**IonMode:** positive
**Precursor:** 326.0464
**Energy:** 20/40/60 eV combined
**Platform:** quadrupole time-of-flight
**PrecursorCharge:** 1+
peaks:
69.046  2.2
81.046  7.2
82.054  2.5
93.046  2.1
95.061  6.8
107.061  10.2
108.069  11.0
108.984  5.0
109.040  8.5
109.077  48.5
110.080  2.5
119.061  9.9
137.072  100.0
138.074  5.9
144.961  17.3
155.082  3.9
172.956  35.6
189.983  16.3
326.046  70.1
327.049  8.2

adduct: [M+H]+
formula: C14H13Cl2N3O2
smiles: O=C(NC1(c2ncc[nH]2)CCOC1)c1cccc(Cl)c1Cl
